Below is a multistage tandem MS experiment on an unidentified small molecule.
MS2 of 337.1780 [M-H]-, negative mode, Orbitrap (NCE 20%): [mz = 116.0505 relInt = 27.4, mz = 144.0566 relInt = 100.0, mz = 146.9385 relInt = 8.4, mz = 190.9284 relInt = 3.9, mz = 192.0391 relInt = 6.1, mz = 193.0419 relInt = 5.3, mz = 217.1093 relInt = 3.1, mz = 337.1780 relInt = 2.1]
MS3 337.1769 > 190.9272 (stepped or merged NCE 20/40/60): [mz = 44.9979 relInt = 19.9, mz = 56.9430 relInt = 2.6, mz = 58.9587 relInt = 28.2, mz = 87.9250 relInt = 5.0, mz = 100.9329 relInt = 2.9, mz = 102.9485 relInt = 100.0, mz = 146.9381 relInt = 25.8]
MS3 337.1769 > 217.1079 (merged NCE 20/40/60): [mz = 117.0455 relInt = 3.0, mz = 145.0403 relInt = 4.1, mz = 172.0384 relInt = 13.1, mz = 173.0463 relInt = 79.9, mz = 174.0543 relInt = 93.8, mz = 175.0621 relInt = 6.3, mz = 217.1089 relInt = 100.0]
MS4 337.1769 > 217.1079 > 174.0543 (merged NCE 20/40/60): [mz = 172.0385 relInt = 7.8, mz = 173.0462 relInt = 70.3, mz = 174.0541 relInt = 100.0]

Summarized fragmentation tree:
C18H21N6O- -(C7H8N2)-> C11H13N4O- -(C3H7)-> C8H6N4O-
Question: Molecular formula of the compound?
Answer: C18H22N6O
Question: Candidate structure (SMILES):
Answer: Cc1c(C(=O)NCCn2cc(-c3ccccc3)nn2)cnn1C(C)C
